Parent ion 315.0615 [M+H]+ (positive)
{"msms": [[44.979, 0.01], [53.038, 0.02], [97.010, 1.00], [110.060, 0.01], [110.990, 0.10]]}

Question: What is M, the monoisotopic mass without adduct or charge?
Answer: 314.0548
Question: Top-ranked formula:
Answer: C16H14N2OS2
Question: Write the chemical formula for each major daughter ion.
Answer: 110.990 C5H3OS+, 97.010 C5H5S+
Question: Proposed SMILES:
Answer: O=C(c1ccsc1)N(Cc1ccsc1)Cc1ccccn1
Question: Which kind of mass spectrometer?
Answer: Orbitrap ID-X
Question: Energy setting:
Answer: NCE 60
